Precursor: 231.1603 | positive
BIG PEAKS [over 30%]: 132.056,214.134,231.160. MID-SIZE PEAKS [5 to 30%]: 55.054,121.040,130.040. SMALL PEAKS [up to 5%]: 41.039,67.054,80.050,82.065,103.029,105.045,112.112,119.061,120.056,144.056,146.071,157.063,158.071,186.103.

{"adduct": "[M+H]+", "neutral_mass": "230.1531", "formula": "C13H18N4", "precursor_ion": "C13H19N4+", "smiles": "C1CN(c2ccc(C#N)nc2)CCC1CCN", "instrument": "Orbitrap ID-X", "collision_energy": "NCE 15/20/30/60 merged"}
